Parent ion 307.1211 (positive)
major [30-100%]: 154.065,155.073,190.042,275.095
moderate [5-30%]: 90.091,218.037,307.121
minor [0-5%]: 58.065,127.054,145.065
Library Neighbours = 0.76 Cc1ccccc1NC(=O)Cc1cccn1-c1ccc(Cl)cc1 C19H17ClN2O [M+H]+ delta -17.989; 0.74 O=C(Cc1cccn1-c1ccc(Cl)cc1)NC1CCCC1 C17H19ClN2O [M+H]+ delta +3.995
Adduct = [M+H]+
Candidate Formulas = C9H18F4N4OS (+0.3 ppm), C13H22O6S (+0.4 ppm), C16H19ClN2O2 (+1.0 ppm), C14H18N4O2S (-4.0 ppm), C12H12F2N8 (-4.8 ppm); 23 CHNOPSFCl formulas within 5 ppm
Formula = C16H19ClN2O2
Fragments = 275.095 C15H16ClN2O+, 218.037 C12H9ClNO+, 190.042 C11H9ClN+, 155.073 C11H9N+, 154.065 C11H8N+
Rdbe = 8
Name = 2-[1-(3-chlorophenyl)-1H-pyrrol-2-yl]-N-(3-methoxypropyl)acetamide
Smiles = c1(Cl)cccc(-n2cccc2CC(=O)NCCCOC)c1
Instrument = Orbitrap ID-X, MSn scans merged into one pseudo-MS2
Collision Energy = merged NCE 15/20/40/60
